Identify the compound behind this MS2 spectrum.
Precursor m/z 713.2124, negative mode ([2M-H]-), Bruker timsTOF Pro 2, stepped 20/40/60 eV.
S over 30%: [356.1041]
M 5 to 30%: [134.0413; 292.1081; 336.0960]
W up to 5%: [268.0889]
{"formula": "C16H15F4N3O2", "smiles": "O=C(O)C1CN(Cc2ccn(-c3ccc(F)cc3)n2)CC1C(F)(F)F"}
